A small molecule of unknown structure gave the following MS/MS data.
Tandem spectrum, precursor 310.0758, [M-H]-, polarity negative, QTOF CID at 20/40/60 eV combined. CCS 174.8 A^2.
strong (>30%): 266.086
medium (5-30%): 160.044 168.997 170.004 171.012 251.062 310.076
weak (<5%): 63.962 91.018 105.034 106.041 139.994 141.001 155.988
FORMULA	C14H17NO5S
SMILES	C=CCN(C1CC1)S(=O)(=O)c1ccc(C(=O)O)cc1OC
